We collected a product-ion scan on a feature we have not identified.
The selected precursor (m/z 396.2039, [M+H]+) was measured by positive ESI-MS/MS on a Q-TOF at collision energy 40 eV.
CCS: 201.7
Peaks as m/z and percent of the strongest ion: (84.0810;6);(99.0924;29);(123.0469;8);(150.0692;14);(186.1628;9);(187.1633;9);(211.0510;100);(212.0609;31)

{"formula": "C21H25N5O3", "smiles": "CC(C)NC(=O)CN1CCN(C(=O)c2c[nH]nc2-c2cc3ccccc3o2)CC1"}
